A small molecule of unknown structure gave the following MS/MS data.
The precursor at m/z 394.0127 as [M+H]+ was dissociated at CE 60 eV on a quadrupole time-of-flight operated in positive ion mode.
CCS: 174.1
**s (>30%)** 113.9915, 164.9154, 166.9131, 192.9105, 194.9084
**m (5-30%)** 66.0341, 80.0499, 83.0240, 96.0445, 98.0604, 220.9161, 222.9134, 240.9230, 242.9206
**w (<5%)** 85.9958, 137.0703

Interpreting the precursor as [M+H]+ gives M = 394.0127 - 1.0073, i.e. 393.0054 Da.
Allowing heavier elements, C12H11BrF3N5O2 fits at +1.5 ppm (RDBE 8).
Fragment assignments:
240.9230 C5HBrF3N2O+, loss of C7H11N3O
220.9161 C5BrF2N2O+, loss of C7H12FN3O
98.0604 C5H8NO+, loss of C7H4BrF3N4O
96.0445 C5H6NO+, loss of C7H6BrF3N4O
83.0240 C3H3N2O+, loss of C9H9BrF3N3O
80.0499 C5H6N+, loss of C7H6BrF3N4O2
66.0341 C4H4N+, loss of C8H8BrF3N4O2
Explained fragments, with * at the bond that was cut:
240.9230 *C(=O)c1n[nH]c(C(F)(F)F)c1Br
98.0604 *CC1(NC(*)=O)CC1
96.0445 *CC1(NC(*)=O)CC1
83.0240 *c1nc(C)no1
Answer: 4-bromo-N-{1-[(3-methyl-1,2,4-oxadiazol-5-yl)methyl]cyclopropyl}-5-(trifluoromethyl)-1H-pyrazole-3-carboxamide; C12H11BrF3N5O2; Cc1noc(CC2(NC(=O)c3n[nH]c(C(F)(F)F)c3Br)CC2)n1
